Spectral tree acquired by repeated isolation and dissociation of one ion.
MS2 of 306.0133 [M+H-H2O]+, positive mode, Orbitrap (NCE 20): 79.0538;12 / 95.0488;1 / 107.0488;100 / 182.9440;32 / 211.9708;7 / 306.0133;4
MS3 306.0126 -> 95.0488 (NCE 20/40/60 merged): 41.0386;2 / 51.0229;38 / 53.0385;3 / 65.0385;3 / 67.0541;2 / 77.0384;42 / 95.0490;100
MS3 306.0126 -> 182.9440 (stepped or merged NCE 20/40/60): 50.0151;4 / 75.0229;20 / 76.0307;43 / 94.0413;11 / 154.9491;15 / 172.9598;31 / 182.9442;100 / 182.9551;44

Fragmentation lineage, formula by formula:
C14H13BrNO2+ -(C8H6BrNO)-> C6H7O+
C14H13BrNO2+ -(C7H9NO)-> C7H4BrO+
Question: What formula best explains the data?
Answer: C14H14BrNO3
Question: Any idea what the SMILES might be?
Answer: O=C(NCCC(O)c1ccoc1)c1cccc(Br)c1
